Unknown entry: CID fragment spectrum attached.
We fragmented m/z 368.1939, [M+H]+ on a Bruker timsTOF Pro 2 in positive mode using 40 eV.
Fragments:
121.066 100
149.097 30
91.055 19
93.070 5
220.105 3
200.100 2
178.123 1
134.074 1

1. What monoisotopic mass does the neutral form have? 367.1871
2. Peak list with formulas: 149.097 C10H13O+, 121.066 C8H9O+, 93.070 C7H9+
3. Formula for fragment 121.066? C8H9O+
4. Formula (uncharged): C19H24F3N3O
5. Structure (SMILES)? COc1ccccc1CC(C)NCC1CCc2nc(C(F)(F)F)cn2C1
